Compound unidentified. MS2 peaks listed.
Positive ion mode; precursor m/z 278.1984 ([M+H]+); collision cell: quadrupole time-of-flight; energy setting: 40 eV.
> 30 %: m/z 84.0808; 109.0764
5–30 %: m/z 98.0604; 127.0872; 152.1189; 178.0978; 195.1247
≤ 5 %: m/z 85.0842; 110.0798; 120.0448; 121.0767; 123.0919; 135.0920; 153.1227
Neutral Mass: 277.1903
Precursor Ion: C14H24N5O+
Formula: C14H23N5O
Groups: primary amine, urea, pyrazole
Smiles: Cn1ncc2c1CCCN(C(=O)NCCC1(N)CC1)C2
Name: N-[2-(1-aminocyclopropyl)ethyl]-1-methyl-1H,4H,5H,6H,7H,8H-pyrazolo[4,3-c]azepine-5-carboxamide
